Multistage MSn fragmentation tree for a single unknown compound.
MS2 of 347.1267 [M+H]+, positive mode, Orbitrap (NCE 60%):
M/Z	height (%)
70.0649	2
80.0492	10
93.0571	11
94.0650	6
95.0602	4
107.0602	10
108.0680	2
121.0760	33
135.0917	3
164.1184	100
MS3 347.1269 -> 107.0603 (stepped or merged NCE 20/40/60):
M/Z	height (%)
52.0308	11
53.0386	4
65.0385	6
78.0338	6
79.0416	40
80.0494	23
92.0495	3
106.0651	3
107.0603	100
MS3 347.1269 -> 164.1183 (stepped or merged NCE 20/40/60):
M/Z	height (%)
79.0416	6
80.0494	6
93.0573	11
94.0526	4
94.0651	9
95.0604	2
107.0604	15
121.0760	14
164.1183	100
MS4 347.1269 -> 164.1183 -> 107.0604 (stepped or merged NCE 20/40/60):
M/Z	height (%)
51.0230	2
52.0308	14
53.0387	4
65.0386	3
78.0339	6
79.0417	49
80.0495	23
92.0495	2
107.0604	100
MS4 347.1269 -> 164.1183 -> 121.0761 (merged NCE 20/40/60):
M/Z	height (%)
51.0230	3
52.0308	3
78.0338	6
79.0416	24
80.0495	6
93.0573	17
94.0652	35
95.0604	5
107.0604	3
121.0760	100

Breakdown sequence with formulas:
C17H20ClN4O2+ -(C11H13ClN2O2)-> C6H7N2+
C17H20ClN4O2+ -(C8H6ClNO2)-> C9H14N3+ -(C3H7N)-> C6H7N2+
C17H20ClN4O2+ -(C8H6ClNO2)-> C9H14N3+ -(C2H5N)-> C7H9N2+
Q: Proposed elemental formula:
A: C17H19ClN4O2
Q: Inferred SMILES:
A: COc1cc(NC(=O)N2CCN(c3ccncc3)CC2)ccc1Cl
